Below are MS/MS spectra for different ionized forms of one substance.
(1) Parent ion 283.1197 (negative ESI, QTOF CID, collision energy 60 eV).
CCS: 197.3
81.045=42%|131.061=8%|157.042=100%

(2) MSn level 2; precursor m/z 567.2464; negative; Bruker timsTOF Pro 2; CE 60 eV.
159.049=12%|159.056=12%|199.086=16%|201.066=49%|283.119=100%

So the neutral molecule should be 284.1270 from 283.1197 as [M-H]-, 284.1268 from 567.2464 as [2M-H]-.
formula	C15H16N4O2
fragments	from the [2M-H]- precursor, 283.119 C15H15N4O2-; 201.066 C11H9N2O2-; 199.086 C12H11N2O-; 159.056 C9H7N2O-
smiles	CC(=O)N1CCc2cc(NC(=O)c3cc(C)n[nH]3)ccc21
